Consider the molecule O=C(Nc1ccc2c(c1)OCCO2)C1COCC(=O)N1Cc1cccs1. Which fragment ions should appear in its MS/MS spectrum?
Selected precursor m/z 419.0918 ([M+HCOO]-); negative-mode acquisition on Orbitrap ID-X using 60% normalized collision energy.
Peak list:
66.0342 3 C4H4N-
82.9954 100 C4H3S-
113.0112 3
121.0163 6 C6H3NO2-
122.0241 19 C6H4NO2-
138.0376 28 C7H8NS-
147.0318 3 C8H5NO2-
149.0111 75 C7H3NO3-
150.0189 7 C7H4NO3-
150.0554 3 C8H8NO2-
176.0345 5 C9H6NO3-
345.0551 12 C16H13N2O5S-
